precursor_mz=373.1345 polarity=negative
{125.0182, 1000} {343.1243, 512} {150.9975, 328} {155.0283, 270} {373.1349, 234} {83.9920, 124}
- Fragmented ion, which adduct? [M-H]-
- Formula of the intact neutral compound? C18H22N4O3S
- Rings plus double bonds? 10
- Structure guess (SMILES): c12nc(NC(=O)NCCc3cccc(C(=O)N(C)C)c3)sc1COCC2
- MS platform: Bruker timsTOF Pro 2
- Collision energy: 20/40/60 eV combined
- Collision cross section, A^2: 189.7
